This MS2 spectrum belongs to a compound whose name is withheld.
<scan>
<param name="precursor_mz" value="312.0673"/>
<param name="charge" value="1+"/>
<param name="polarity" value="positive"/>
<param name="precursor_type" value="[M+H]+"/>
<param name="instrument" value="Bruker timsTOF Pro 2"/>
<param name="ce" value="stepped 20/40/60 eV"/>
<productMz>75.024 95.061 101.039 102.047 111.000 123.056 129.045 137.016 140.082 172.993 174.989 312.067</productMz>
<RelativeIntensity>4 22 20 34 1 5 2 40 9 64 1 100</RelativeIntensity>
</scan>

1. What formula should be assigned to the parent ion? C14H16Cl2N3O+
2. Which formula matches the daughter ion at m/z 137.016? C8H6Cl+
3. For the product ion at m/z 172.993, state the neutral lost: C6H9N3O
4. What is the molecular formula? C14H15Cl2N3O
5. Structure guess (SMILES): CC(NC(=O)Cc1cnn(C)c1)c1ccc(Cl)cc1Cl
